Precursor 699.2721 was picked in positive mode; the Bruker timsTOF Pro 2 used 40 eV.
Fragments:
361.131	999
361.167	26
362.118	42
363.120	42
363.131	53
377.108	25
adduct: [2M+Na]+
neutral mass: 338.1413
formula: C15H22N4O3S
